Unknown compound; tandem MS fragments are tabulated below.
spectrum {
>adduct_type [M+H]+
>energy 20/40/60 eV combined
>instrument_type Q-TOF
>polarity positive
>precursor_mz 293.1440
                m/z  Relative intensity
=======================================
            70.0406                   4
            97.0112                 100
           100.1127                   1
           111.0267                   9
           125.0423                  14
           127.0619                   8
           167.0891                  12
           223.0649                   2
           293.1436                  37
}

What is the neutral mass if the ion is [M+H]+? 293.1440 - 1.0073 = 292.1367 Da.
formula_candidates=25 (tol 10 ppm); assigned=C14H20N4OS; error=+3.2 ppm; rdbe=7
Consistent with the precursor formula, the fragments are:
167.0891 C10H15S+, loss of C4H6N4O
127.0619 C4H7N4O+, loss of C10H14S
97.0112 C5H5S+, loss of C9H16N4O
70.0406 C2H4N3+, loss of C12H17NOS
Each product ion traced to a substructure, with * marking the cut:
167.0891 *C(c1cccs1)C(CC)CC
127.0619 *NC(=O)Cn1cncn1
97.0112 *C(*)c1cccs1
70.0406 *n1cncn1
Pretty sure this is CCC(CC)C(NC(=O)Cn1cncn1)c1cccs1 - formula checks out as C14H20N4OS.
